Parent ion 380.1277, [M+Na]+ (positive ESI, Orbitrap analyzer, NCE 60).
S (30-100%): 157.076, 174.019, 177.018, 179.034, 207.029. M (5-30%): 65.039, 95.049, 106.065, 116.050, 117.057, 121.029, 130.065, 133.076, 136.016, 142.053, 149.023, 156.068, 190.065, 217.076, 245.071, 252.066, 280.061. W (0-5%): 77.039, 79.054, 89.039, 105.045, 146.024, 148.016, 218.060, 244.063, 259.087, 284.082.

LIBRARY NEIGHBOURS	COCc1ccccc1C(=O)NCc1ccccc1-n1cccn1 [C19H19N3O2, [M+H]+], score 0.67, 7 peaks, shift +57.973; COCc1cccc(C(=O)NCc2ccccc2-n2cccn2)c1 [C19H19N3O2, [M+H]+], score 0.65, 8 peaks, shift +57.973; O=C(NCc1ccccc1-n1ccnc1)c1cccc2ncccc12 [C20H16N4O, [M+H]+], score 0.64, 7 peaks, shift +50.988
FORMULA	C20H20FNO4
PRECURSOR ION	C20H20FNNaO4+
SMILES	COc1cccc2c1OCC1(C(=O)O)CN(Cc3cccc(F)c3)CC21
